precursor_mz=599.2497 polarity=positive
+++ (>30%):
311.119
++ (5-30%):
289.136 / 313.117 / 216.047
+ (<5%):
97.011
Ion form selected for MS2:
[2M+Na]+
Provide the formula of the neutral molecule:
C16H20N2OS
Top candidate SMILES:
CCN(CC)C(=O)c1ccc(NCc2cccs2)cc1
Title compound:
N,N-diethyl-4-{[(thiophen-2-yl)methyl]amino}benzamide
Instrument:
Bruker timsTOF Pro 2
Energy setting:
20/40/60 eV combined
Collision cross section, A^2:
246.8
